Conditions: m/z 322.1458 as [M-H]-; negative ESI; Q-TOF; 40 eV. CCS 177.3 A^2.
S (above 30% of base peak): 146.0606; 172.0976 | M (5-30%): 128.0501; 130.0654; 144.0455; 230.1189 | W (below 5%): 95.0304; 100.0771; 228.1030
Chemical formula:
C17H22FNO4
Inferred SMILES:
O=C(O)CCN(CC1CCCO1)C(=O)CCc1ccccc1F
